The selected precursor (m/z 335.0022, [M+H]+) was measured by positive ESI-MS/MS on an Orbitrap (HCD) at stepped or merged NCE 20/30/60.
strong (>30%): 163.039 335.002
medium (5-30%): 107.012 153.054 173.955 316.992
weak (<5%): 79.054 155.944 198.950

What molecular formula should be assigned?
C14H11BrN2O3
Neutral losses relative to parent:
H2O (water) to 316.992
Can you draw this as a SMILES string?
O=C(Nc1ccc(Br)cn1)c1ccc2c(c1)OCCO2
